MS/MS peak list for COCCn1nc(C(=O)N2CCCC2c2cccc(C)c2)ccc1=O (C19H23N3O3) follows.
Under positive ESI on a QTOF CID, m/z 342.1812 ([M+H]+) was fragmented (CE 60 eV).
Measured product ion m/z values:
s [above 30% of base peak]: [105.0710 [C8H9+] / 115.0555 [C9H7+] / 129.0709 [C10H9+] / 130.0785 [C10H10+]]
m [5-30%]: [91.0555 [C7H7+] / 117.0708 [C9H9+] / 128.0628 [C10H8+] / 145.1019 [C11H13+]]
